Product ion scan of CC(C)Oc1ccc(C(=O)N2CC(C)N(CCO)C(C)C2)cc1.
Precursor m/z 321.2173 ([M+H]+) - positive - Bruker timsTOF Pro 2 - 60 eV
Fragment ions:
65.0387/10
93.0337/51
121.0289/100
